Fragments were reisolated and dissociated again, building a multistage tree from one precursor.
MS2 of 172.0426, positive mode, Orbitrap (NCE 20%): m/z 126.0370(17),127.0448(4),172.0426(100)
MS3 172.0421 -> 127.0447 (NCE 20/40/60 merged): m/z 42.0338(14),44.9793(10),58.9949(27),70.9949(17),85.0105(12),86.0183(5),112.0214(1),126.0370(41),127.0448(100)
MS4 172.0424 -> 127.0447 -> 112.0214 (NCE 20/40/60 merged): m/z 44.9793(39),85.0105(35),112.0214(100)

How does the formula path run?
C7H10NO2S+ -(CHO2)-> C6H9NS+ -(CH3)-> C5H6NS+
Which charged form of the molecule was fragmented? [M+H]+
Determine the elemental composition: C7H9NO2S
Proposed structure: Cc1nc(C)c(CC(=O)O)s1
